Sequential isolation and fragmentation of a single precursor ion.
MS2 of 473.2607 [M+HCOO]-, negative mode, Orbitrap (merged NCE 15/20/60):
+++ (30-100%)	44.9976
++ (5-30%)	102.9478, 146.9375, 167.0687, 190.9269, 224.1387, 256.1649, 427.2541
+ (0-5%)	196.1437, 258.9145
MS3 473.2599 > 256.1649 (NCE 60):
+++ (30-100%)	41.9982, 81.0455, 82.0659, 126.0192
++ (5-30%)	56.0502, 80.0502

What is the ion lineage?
C21H37N4O8- -(C9H15NO5)-> C12H22N3O3-
Determine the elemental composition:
C20H36N4O6
What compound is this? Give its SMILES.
CCC(C)C(NC(=O)N1CCN(C(=O)NC(C(=O)OC)C(C)CC)CC1)C(=O)OC
